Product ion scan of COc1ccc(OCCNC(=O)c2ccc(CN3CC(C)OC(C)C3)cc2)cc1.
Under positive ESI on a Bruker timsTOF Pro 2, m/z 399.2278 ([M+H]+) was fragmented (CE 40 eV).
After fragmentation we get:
strong (>30%): 161.0844 [C10H11NO+]
medium (5-30%): 118.0421 [C8H6O+] 119.0501 [C8H7O+] 160.0763 [C10H10NO+]
weak (<5%): 114.0923 [C6H12NO+] 90.0471 [C7H6+]
Ion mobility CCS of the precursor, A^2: 189.8
